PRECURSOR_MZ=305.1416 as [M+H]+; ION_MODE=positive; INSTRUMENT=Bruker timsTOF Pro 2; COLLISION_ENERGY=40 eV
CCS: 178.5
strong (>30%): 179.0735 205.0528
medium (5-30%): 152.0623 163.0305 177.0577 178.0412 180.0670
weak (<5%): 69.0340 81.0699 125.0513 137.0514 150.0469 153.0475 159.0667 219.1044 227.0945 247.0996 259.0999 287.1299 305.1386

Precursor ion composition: C15H18FN4O2+
Identify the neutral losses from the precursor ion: H2O (water) to 287.1299
Which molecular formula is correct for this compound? C15H17FN4O2
Unsaturation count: 9
SMILES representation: c1(F)cc(-c2nc[nH]n2)ccc1NC(=O)C1CCOC1CC
